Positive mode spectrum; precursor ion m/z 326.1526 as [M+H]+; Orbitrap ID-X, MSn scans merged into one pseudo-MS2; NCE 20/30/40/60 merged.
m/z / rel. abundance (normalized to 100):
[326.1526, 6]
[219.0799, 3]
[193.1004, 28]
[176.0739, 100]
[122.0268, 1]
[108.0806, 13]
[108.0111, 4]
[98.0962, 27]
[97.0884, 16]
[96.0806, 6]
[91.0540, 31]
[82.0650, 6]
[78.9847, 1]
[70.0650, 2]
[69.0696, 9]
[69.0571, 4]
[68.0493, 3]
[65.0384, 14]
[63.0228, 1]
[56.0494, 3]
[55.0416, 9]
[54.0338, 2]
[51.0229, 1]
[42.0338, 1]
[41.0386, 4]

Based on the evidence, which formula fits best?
C15H23N3O3S
Groups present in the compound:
sulfonamide, urea, benzene ring, piperidine
2D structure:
CS(=O)(=O)N1CCC(CNC(=O)NCc2ccccc2)CC1
